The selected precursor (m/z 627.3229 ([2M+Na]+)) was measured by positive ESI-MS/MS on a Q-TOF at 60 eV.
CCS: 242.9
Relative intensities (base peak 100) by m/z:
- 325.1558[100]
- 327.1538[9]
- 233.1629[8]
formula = C14H26N2O3S
name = 2-{2-[2-(2,2-dimethylpropyl)pyrrolidin-1-yl]-2-oxoethyl}-1lambda6,2-thiazolidine-1,1-dione
smiles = CC(C)(C)CC1CCCN1C(=O)CN1CCCS1(=O)=O
